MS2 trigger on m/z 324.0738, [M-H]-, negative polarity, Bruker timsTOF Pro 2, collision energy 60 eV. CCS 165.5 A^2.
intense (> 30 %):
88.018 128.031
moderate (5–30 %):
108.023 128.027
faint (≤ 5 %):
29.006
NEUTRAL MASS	325.0809
PRECURSOR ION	C13H12F2N5OS-
FRAGMENTS	128.031 C6H4F2N-, 88.018 C6H2N-
FORMULA	C13H13F2N5OS
RDBE	9
GROUPS	amide, thioether, benzene ring, aryl fluoride
SMILES	O=C(CSCc1nnnn1C1CC1)Nc1ccc(F)cc1F
NAME	2-{[(1-cyclopropyl-1H-1,2,3,4-tetrazol-5-yl)methyl]sulfanyl}-N-(2,4-difluorophenyl)acetamide
